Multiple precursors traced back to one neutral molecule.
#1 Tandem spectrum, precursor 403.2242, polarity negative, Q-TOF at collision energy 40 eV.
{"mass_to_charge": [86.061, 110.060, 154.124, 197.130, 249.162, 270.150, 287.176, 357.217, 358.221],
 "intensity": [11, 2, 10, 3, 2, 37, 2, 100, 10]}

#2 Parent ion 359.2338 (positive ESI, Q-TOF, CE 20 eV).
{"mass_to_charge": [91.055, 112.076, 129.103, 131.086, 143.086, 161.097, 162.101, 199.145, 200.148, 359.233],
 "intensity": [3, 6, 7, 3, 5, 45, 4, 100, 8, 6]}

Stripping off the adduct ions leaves 358.2260 from 403.2242 as [M+HCOO]-; 358.2265 from 359.2338 as [M+H]+.
Formula: C21H30N2O3
Fragments: from the [M+H]+ precursor, 199.145 C10H19N2O2+; 161.097 C11H13O+; 143.086 C11H11+; 129.103 C6H13N2O+; 112.076 C6H10NO+
Smiles: CC(C)C(=O)N1CCC(C(=O)NC2(c3ccccc3)CCOCC2)CC1
